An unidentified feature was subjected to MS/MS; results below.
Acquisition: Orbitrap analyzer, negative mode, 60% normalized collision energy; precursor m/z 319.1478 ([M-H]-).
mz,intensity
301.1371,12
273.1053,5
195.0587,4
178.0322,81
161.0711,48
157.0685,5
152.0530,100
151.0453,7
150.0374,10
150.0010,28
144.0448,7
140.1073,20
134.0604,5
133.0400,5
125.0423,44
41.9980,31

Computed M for [M-H]-: 319.1478 + 1.0073 = 320.1551
Formula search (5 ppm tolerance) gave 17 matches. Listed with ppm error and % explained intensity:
C12H25ClN6S +0.3 ppm, 41%
C10H21FN8OS +2.4 ppm, 95%
C17H24N2O2S -2.4 ppm, 100%
C11H23F3N2O5 -2.6 ppm, 31%
C10H24N8S2 -4.6 ppm, 39%
Best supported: C17H24N2O2S, mass error -2.4 ppm, RDBE 7.
Interpreting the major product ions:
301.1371 C17H21N2OS-, loss of water (H2O)
178.0322 C9H8NOS-, loss of C8H15NO
152.0530 C8H10NS-, loss of C9H13NO2
150.0374 C8H8NS-, loss of C9H15NO2
150.0010 C7H4NOS-, loss of C10H19NO
140.1073 C8H14NO-, loss of C9H9NOS
41.9980 CNO-, loss of C16H23NOS; cyanate
Interpreted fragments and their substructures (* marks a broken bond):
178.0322 *c1sc2c(c1C(N)=O)CCCC2
152.0530 *Nc1sc2c(c1*)CCCC2
150.0374 *Nc1sc2c(c1*)CCCC2
140.1073 *NC(=O)CCC1CCCC1
What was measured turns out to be NC(=O)c1c(NC(=O)CCC2CCCC2)sc2c1CCCC2, i.e. C17H24N2O2S.
Closely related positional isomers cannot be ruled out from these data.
